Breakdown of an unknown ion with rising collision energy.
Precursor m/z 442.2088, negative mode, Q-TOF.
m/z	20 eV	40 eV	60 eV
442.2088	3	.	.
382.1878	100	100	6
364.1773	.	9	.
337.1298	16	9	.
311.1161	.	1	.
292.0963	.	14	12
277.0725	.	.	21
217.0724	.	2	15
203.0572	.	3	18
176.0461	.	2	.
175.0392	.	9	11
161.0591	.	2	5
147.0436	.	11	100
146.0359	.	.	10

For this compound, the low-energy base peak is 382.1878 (C20H24N5O3-) and the high-energy base peak is 147.0436 (C9H7O2-).
- How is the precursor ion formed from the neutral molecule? [M+HCOO]-
- Major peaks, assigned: 382.1878 C20H24N5O3-, 337.1298 C18H17N4O3-, 217.0724 C10H9N4O2-, 203.0572 C9H7N4O2-, 147.0436 C9H7O2-
- Anyone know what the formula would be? C21H27N5O3
- Translate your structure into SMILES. COc1cccc(CN(CCN(C)C)C(=O)c2cnc3c(cnn3C)c2OC)c1
